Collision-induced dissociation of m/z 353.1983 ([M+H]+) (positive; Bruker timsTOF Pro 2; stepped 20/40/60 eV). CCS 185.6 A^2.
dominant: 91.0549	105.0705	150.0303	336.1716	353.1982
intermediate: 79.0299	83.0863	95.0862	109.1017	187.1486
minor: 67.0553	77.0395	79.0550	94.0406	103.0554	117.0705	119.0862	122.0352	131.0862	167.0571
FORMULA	C20H24N4O2
SMILES	NC(=O)c1nccnc1C(=O)NCC1(c2ccccc2)CCCCCC1
